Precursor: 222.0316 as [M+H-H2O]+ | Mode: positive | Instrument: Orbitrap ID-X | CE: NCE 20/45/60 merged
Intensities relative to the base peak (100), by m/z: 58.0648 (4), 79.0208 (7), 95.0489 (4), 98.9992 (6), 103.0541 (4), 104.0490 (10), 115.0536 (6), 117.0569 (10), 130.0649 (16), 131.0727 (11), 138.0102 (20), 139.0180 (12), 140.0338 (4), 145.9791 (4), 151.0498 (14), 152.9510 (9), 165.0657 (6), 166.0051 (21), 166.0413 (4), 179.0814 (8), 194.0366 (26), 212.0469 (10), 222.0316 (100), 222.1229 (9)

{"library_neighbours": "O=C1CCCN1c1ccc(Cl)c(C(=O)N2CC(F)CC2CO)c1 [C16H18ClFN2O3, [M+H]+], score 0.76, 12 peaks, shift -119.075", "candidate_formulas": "C11H10ClNO3 (-0.1 ppm), C9H12ClF2NS (+0.8 ppm), C6H7F2N3O5 (-2.0 ppm), C7H11FNO5P (-4.2 ppm), C8H11ClFNO4 (-4.9 ppm); 12 CHNOPSFCl formulas within 5 ppm", "formula": "C11H10ClNO3", "fragments": "194.0366 C10H9ClNO+; 166.0051 C8H5ClNO+; 139.0180 C10H3O+; 138.0102 C7H5ClN+; 130.0649 C9H8N+", "smiles": "O=C(O)c1cc(N2CCCC2=O)ccc1Cl", "name": "2-CHLORO-5-(2-OXOPYRROLIDIN-1-YL)BENZOIC ACID"}
